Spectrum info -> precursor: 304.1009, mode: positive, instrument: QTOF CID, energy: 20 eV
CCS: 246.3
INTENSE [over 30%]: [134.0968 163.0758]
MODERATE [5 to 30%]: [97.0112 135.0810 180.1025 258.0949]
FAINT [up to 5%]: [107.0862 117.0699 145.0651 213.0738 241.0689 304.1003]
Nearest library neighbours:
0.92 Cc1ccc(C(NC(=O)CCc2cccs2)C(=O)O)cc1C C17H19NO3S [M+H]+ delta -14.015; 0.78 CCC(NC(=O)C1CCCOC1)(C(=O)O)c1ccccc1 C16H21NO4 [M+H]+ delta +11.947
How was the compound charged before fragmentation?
[M+H]+
MolecularFormula:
C16H17NO3S
Interpreted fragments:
258.0949 C15H16NOS+; 180.1025 C10H14NO2+; 163.0758 C10H11O2+; 135.0810 C9H11O+; 134.0968 C9H12N+; 107.0862 C8H11+; 97.0112 C5H5S+
In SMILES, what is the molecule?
Cc1cc(C)cc(C(NC(=O)Cc2ccsc2)C(=O)O)c1
